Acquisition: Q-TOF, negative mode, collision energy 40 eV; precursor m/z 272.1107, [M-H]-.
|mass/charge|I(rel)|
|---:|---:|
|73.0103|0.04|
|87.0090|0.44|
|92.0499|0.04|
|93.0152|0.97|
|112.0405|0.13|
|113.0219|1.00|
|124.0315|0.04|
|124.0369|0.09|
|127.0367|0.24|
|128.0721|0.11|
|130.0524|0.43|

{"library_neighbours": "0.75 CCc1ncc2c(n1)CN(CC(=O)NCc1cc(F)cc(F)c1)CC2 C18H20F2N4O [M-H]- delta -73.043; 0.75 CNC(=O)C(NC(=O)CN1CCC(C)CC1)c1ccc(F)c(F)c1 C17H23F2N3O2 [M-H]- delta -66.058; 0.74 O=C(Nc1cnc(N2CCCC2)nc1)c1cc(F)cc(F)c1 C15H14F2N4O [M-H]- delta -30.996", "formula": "C13H17F2NO3", "fragments": "130.0524 C5H8NO3-; 113.0219 C6H3F2-; 87.0090 C3H3O3-", "rdbe": "5", "smiles": "CCN(Cc1c(F)cccc1F)CC(C)(O)C(=O)O", "name": "3-{[(2,6-difluorophenyl)methyl](ethyl)amino}-2-hydroxy-2-methylpropanoic acid"}
